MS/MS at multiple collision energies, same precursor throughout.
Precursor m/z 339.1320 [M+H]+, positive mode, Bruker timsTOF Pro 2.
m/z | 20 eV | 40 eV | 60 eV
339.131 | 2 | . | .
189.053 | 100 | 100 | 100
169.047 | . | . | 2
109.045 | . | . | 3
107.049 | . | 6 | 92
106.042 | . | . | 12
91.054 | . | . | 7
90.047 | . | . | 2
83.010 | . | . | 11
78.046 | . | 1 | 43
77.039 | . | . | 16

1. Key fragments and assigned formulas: 189.053 C9H8F3O+, 107.049 C7H7O+, 106.042 C7H6O+, 83.010 C2H2F3+, 78.046 C6H6+, 77.039 C6H5+
2. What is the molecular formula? C17H17F3N2O2
3. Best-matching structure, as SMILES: NC(=O)C(NCc1ccc(OCC(F)(F)F)cc1)c1ccccc1
